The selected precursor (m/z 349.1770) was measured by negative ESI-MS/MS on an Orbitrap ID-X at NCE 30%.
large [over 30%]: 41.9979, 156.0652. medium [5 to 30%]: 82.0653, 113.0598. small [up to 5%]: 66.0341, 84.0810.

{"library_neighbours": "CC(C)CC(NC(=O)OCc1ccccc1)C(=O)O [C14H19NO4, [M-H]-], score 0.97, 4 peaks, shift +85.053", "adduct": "[M-H]-", "neutral_mass": "350.1842", "candidate_formulas": "C14H22F4N6 (+0.2 ppm), C18H26N2O5 (+0.3 ppm), C16H28F2N2O2S (+0.9 ppm), C13H27ClN6O3 (+2.7 ppm); 21 CHNOPSFCl formulas within 5 ppm", "formula": "C18H26N2O5", "fragments": "41.9979 CNO-", "class": "Organic acids and derivatives > Carboxylic acids and derivatives", "smiles": "COc1cc2c(cc1OC)CN(C(=O)NC(CC(C)C)C(=O)O)CC2"}
